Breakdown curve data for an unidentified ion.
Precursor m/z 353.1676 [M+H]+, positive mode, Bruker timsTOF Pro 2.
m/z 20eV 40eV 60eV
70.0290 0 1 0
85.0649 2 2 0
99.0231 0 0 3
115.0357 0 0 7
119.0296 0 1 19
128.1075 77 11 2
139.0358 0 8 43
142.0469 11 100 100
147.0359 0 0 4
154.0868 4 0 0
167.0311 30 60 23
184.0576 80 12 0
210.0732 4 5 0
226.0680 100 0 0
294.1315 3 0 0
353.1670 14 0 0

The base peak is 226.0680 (C11H10F2NO2+) when the collision energy is low and 142.0469 (C7H6F2N+) when it is high.
FORMULA: C18H22F2N2O3
SMILES: CC(=O)NC(CC(=O)N1CCOCC12CCC2)c1ccc(F)cc1F
NAME: N-[1-(2,4-difluorophenyl)-3-{8-oxa-5-azaspiro[3.5]nonan-5-yl}-3-oxopropyl]acetamide
